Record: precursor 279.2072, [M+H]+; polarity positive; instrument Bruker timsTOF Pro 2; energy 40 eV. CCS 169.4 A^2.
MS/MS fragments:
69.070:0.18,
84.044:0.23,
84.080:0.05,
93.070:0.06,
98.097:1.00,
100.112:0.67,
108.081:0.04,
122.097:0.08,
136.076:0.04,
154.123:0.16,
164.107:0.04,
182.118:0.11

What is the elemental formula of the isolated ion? C16H27N2O2+. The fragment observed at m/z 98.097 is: C6H12N+. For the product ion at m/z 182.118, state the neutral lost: C6H11N. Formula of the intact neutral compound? C16H26N2O2. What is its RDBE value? 5. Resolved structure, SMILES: C=C(C)CN(CC)C(=O)C1CC(=O)N(C2CCCC2)C1.
